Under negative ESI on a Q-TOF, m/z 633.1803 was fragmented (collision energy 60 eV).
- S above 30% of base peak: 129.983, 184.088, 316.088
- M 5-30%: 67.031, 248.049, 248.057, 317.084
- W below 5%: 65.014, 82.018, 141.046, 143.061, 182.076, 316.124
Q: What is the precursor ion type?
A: [2M-H]-
Q: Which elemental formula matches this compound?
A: C14H15N5O2S
Q: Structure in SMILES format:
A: Cc1cc(C)n(-c2ccccc2NS(=O)(=O)c2cn[nH]c2)n1
